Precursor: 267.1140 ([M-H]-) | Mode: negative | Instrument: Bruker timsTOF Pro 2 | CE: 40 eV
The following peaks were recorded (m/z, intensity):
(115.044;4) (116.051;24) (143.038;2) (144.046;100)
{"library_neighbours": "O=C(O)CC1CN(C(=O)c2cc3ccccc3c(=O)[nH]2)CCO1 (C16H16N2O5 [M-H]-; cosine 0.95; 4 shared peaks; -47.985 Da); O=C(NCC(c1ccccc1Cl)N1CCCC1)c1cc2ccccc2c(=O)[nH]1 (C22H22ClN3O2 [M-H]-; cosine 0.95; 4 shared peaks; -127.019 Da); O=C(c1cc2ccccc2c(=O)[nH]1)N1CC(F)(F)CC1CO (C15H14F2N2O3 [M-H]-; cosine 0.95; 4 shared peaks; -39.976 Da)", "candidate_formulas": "C16H16N2O2 (+0.4 ppm), C13H20ClF3 (+2.7 ppm), C14H21O3P (-5.8 ppm), C10H18F2N2O4 (-8.2 ppm), C8H21ClN6S (-9.0 ppm); 20 CHNOPSFCl formulas within 10 ppm", "formula": "C16H16N2O2", "precursor_ion": "C16H15N2O2-", "fragments": "144.046 C9H6NO-; 116.051 C8H6N-; 115.044 C8H5N-", "smiles": "O=C(NCC1C2CCC21)c1cc2ccccc2[nH]c1=O"}
